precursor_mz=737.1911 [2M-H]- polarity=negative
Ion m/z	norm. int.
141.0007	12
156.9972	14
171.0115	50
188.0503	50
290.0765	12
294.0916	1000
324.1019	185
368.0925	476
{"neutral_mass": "369.0995", "formula": "C15H19N3O6S", "fragments": "368.0925 C15H18N3O6S-, 294.0916 C13H16N3O3S-, 171.0115 C7H7O3S-", "rdbe": "8", "name": "5-{[(1,3-dimethyl-1H-pyrazol-5-yl)methyl]sulfamoyl}-2,3-dimethoxybenzoic acid", "smiles": "COc1cc(S(=O)(=O)NCc2cc(C)nn2C)cc(C(=O)O)c1OC", "instrument": "Bruker timsTOF Pro 2", "collision_energy": "20/40/60 eV combined", "ccs": "253.1"}
